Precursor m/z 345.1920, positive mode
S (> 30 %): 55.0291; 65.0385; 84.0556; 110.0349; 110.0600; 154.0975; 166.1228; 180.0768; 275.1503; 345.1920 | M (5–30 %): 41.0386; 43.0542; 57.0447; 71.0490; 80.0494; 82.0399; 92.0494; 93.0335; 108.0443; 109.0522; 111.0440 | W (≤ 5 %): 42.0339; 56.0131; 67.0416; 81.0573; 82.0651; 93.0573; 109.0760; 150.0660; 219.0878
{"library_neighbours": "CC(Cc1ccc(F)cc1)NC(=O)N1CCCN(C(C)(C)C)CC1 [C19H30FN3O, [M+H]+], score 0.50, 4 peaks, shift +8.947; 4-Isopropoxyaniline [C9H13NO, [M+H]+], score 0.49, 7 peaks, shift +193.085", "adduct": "[M+H]+", "candidate_formulas": "C18H24N4O3 (-0.3 ppm), C15H28ClF3N2O (+1.4 ppm), C12H30Cl2N6O (-3.2 ppm), C13H24F4N4O2 (+3.4 ppm), C17H28O7 (+3.5 ppm); 22 CHNOPSFCl formulas within 5 ppm", "formula": "C18H24N4O3", "fragments": "275.1503 C14H19N4O2+, 166.1228 C10H16NO+, 154.0975 C7H12N3O+, 110.0600 C6H8NO+, 110.0349 C4H4N3O+", "groups": "urea, benzene ring, pyrazole", "smiles": "CCCCOc1ccc(NC(=O)Nc2cnn(C3CCOC3)c2)cc1", "instrument": "Orbitrap ID-X, MSn scans merged into one pseudo-MS2", "collision_energy": "NCE 20/40/45/60 merged"}
